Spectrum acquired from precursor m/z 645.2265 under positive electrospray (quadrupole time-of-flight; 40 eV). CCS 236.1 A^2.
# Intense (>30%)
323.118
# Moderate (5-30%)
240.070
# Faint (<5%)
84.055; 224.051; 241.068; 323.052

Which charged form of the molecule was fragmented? [2M+H]+. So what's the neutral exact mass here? 322.1100. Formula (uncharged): C14H18N4O3S. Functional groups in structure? methoxy, sulfonamide, benzene ring, pyrrolidine. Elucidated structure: c1ccccc1S(=O)(=O)N1CC(OC)CC1c1nncn1C.
